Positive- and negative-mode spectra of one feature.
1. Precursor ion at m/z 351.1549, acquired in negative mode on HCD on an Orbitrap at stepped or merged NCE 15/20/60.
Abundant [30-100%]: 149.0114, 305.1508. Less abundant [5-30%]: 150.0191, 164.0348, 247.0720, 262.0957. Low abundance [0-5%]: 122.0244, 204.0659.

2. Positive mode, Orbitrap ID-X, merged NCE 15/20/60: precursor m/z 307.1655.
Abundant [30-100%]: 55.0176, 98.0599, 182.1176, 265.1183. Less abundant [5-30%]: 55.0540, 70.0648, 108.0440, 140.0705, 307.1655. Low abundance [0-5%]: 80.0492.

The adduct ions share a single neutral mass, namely 306.1567 from 351.1549 as [M+HCOO]-; 306.1582 from 307.1655 as [M+H]+.
1. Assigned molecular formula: C16H22N2O4
2. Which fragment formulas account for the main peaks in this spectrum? from the [M+HCOO]- precursor, 305.1508 C16H21N2O4-; 262.0957 C13H14N2O4-; 247.0720 C12H11N2O4-; 164.0348 C8H6NO3-
3. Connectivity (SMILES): COc1cc(NC(=O)C2CCCC(=O)N2)ccc1OC(C)C
